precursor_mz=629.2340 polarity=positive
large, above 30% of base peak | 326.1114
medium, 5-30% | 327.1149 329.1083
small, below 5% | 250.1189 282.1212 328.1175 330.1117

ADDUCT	[2M+Na]+
FORMULA	C15H17N3O4
SMILES	CC1CN(C(=O)Cn2c(-c3ccccc3)noc2=O)CCO1
INSTRUMENT	Bruker timsTOF Pro 2
COLLISION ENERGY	40 eV
CCS	247.3
